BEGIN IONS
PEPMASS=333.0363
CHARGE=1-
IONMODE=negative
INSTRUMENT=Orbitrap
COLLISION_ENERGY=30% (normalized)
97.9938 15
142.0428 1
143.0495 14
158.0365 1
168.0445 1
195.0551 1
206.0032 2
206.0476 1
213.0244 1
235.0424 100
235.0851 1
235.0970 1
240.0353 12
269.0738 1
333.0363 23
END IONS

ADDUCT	[M-H]-
NEUTRAL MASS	334.0446
CANDIDATE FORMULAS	C12H18ClF3OS2 (-1.2 ppm), C15H14N2O3S2 (-3.0 ppm), C15H11FN2O4S (+3.7 ppm); 56 CHNOPSFCl formulas within 5 ppm
FORMULA	C15H14N2O3S2
FRAGMENTS	235.0424 C12H11O3S-; 97.9938 C3H2N2S-
GROUPS	sulfonamide; benzene ring; thiazole
SMILES	c1ccc2c(OCC)ccc(S(=O)(=O)Nc3nccs3)c2c1
